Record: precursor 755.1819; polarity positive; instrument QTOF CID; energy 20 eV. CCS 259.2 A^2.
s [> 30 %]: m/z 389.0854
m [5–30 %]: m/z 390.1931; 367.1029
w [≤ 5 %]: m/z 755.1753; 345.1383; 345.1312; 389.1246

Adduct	[2M+Na]+
Formula	C16H16F2N4O2S
Fragments	389.0854 C16H16F2N4NaO2S+
